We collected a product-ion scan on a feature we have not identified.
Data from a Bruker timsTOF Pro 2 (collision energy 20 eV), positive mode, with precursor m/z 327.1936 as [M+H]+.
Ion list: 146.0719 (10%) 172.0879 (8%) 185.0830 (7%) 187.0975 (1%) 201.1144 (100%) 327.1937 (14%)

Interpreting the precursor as [M+H]+ gives M = 327.1936 - 1.0073, i.e. 326.1863 Da.
Mass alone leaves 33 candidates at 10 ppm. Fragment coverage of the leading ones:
C14H23FN6O2 -1.0 ppm, 99%
C17H22N6O +2.5 ppm, 100%
C15H27N4O2P -2.6 ppm, 94%
C18H27FO4 -9.2 ppm, 93%
In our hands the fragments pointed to C17H22N6O: +2.5 ppm, RDBE 10.
Peak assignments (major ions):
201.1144 C11H13N4+, loss of C6H10N2O
185.0830 C10H9N4+, loss of C7H14N2O
172.0879 C10H10N3+, loss of C7H13N3O
146.0719 C8H8N3+, loss of C9H15N3O
Annotation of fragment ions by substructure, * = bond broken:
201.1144 *CN1CCN(c2cc(C#N)ccn2)CC1
185.0830 *N1CCN(c2cc(C#N)ccn2)CC1
172.0879 *CCN(CC*)c1cc(C#N)ccn1
Identified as CC(C)(C)c1nc(CN2CCN(c3cc(C#N)ccn3)CC2)no1 (molecular formula C17H22N6O).
